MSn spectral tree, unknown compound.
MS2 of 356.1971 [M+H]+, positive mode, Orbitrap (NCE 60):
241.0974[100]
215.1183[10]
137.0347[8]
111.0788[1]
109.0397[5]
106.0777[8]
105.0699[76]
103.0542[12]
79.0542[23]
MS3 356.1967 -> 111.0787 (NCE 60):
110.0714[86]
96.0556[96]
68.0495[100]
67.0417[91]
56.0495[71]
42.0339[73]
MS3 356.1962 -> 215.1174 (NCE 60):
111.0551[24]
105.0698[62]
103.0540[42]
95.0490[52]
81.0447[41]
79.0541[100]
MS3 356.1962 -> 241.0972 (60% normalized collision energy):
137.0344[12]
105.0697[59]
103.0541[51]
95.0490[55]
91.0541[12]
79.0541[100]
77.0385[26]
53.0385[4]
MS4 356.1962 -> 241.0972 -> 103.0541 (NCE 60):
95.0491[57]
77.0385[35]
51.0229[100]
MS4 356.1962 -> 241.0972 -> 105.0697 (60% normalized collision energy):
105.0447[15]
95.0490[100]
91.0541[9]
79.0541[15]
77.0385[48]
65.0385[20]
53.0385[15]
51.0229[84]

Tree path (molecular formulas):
C20H26N3O3+ -(C7H11NO2)-> C13H15N2O+
C20H26N3O3+ -(C6H13NO)-> C14H13N2O2+ -(C6H6N2O2)-> C8H7+
C20H26N3O3+ -(C6H13NO)-> C14H13N2O2+ -(C6H4N2O2)-> C8H9+
Based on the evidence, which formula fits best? C20H25N3O3. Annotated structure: Cc1cccc(Oc2ccc(NC(=O)NC3(C)CCOCC3)cn2)c1C.
